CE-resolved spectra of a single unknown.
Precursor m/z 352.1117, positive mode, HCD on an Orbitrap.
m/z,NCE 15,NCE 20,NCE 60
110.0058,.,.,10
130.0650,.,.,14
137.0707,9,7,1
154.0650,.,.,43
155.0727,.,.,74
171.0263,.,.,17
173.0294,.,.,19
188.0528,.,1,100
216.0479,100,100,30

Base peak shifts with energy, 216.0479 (C12H10NOS+) first, then 188.0528 (C11H10NS+) at the top of the ramp.
{"adduct": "[M+H]+", "fragments": "216.0479 C12H10NOS+; 188.0528 C11H10NS+; 173.0294 C10H7NS+; 171.0263 C11H7S+", "formula": "C19H17N3O2S", "smiles": "NC(=O)c1cccc(NC(=O)c2c(-n3cccc3)sc3c2CCC3)c1"}
